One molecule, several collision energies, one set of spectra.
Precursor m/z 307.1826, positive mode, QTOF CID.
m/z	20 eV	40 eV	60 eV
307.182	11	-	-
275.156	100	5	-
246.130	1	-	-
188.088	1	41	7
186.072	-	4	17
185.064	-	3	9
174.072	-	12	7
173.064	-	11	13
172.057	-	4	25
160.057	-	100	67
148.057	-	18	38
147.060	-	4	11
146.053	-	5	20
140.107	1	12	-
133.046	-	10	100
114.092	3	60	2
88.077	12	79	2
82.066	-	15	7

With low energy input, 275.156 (C16H20FN2O+) is the prominent product ion; with high energy input, 133.046 (C9H6F+) is.
1. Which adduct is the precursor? [M+H]+
2. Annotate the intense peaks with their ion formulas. 275.156 C16H20FN2O+; 188.088 C12H11FN+; 186.072 C12H9FN+; 174.072 C11H9FN+; 173.064 C11H8FN+; 172.057 C11H7FN+; 160.057 C10H7FN+; 148.057 C9H7FN+
3. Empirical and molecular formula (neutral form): C17H23FN2O2
4. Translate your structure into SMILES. COC(CN1CCC(c2c[nH]c3cc(F)ccc23)CC1)OC
